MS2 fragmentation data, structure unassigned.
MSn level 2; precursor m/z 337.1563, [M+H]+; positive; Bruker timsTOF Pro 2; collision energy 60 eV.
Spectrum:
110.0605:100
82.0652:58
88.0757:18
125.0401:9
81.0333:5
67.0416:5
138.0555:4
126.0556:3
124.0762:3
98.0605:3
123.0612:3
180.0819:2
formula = C17H21FN2O4
smiles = COCCN1CC(C(=O)N2CCOc3c(F)cccc3C2)CC1=O
name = 4-(9-fluoro-2,3,4,5-tetrahydro-1,4-benzoxazepine-4-carbonyl)-1-(2-methoxyethyl)pyrrolidin-2-one
